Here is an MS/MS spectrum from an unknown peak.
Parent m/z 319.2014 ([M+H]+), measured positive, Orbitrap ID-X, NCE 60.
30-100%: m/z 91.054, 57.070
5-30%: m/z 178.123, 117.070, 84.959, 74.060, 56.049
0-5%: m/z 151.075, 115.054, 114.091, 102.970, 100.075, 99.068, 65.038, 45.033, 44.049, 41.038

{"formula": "C18H26N2O3", "smiles": "C(NC(=O)C(C)(C)C)C(=O)N1CCOC(Cc2ccccc2)C1"}
